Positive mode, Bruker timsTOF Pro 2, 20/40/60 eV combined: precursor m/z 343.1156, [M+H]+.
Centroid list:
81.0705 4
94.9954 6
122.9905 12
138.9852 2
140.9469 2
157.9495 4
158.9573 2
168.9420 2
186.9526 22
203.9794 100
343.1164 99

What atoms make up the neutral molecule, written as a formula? C15H22N2O3S2
Structure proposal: C1CCC2CCCCC2N1C(=O)c1sc(S(N)(=O)=O)cc1C
